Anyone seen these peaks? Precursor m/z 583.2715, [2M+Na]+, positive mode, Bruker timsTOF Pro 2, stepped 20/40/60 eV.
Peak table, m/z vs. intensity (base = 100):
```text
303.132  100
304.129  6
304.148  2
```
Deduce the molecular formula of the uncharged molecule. C14H20N2O4
